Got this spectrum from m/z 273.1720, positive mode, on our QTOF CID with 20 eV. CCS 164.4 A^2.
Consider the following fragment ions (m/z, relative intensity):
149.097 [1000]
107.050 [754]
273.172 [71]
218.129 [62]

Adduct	[M+H]+
Neutral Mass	272.1637
Candidate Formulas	C13H25N2O2P (-2.4 ppm), C15H20N4O (+3.7 ppm), C12H24N4OS (-8.7 ppm); 11 CHNOPSFCl formulas within 10 ppm
Formula	C15H20N4O
Precursor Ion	C15H21N4O+
Fragments	149.097 C10H13O+, 107.050 C7H7O+
Rdbe	8
Smiles	CC(C)Oc1ccccc1CN1CC(n2ccnn2)C1
